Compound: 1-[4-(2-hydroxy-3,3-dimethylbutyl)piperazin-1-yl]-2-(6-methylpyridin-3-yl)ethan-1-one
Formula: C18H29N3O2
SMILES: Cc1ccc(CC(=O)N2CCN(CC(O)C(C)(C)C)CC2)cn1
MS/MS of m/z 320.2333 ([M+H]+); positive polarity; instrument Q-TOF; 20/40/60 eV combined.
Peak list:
Mass | Height | label
--- | --- | ---
320.2349 | 100 | C18H30N3O2+
232.1455 | 12 | C13H18N3O+
187.1816 | 20 | C10H23N2O+
134.0611 | 34 | C8H8NO+
107.0732 | 6 | C7H9N+
106.0659 | 14 | C7H8N+
99.0925 | 9 | C5H11N2+
CCS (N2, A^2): 179.2
